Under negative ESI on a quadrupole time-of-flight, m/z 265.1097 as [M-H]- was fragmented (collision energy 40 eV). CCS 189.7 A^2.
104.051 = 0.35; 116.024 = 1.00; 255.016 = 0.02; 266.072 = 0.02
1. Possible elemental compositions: C15H14N4O (+0.8 ppm), C7H15F5N4O (+1.4 ppm), C12H20F2O2S (+6.6 ppm), C9H16F2N4O3 (-7.8 ppm); 19 CHNOPSFCl formulas within 10 ppm
2. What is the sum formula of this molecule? C15H14N4O
3. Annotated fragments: 116.024 C6H2N3-; 104.051 C7H6N-
4. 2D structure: CNC(=O)c1ccc(CNc2ccc(C#N)cn2)cc1
